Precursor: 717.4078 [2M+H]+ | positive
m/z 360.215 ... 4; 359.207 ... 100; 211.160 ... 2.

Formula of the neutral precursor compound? C19H26N4O3. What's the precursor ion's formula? C38H53N8O6+. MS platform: Bruker timsTOF Pro 2. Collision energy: 20 eV. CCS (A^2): 261.1.
